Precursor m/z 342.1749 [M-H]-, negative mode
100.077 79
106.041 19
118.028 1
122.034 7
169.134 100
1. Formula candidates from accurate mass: C15H23F2N5O2 (+0.6 ppm), C17H29NO4S (+1.3 ppm), C13H28F2N3O3P (-4.2 ppm); 36 CHNOPSFCl formulas within 10 ppm
2. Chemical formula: C15H23F2N5O2
3. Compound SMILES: CC(C)(C)C(=O)N1CCN(C(=O)NCc2nccn2C(F)F)CC1
4. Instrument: Bruker timsTOF Pro 2
5. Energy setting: 40 eV
6. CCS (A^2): 184.0
